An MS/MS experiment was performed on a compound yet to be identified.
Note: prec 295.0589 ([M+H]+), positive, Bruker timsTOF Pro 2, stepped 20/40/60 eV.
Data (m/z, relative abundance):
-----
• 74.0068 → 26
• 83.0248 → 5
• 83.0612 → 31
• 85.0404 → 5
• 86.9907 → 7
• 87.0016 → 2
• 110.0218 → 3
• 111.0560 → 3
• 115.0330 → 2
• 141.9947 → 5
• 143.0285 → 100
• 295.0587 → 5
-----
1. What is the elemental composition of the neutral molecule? C8H9F3N6OS
2. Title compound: 5-{[1-(3-methyl-1,2,4-oxadiazol-5-yl)ethyl]sulfanyl}-1-(2,2,2-trifluoroethyl)-1H-1,2,3,4-tetrazole
3. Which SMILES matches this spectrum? C(C)(Sc1nnnn1CC(F)(F)F)c1nc(C)no1
